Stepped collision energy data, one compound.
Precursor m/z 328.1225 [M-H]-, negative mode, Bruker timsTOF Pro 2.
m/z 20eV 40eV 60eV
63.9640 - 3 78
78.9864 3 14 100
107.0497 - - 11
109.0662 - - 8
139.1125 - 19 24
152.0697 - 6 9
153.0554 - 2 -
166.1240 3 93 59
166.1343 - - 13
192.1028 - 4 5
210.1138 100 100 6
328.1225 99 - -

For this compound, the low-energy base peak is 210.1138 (C11H16NO3-) and the high-energy base peak is 78.9864 (CH3O2S-).
Assign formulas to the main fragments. 210.1138 C11H16NO3-, 166.1240 C10H16NO-, 107.0497 C7H7O-, 78.9864 CH3O2S-, 63.9640 O2S-. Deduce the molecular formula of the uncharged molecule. C15H23NO5S. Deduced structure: C=CCN(C(=O)C1CCC(C(=O)O)CC1)C1CCS(=O)(=O)C1.
